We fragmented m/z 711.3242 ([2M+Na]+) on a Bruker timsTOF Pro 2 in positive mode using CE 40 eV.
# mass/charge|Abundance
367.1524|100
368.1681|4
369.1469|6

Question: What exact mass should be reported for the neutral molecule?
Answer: 344.1671
Question: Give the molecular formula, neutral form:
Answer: C18H24N4OS
Question: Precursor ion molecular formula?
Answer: C36H48N8NaO2S2+
